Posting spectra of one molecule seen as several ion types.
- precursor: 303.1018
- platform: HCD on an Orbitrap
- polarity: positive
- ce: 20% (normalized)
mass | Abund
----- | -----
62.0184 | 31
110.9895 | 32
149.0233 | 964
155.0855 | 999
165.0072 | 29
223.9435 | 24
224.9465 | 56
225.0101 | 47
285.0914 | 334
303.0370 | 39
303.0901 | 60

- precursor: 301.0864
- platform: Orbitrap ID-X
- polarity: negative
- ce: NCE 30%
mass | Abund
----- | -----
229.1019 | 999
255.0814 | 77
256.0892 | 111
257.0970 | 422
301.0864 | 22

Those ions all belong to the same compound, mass 302.0945 from 303.1018 as [M+H]+; 302.0937 from 301.0864 as [M-H]-.
{"formula": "C20H14O3", "fragments": "from the [M+H]+ precursor, 285.0914 C20H13O2+; 155.0855 C12H11+; 149.0233 C8H5O3+", "smiles": "O=C(O)c1ccccc1C(=O)c1ccc2c3c(cccc13)CC2"}
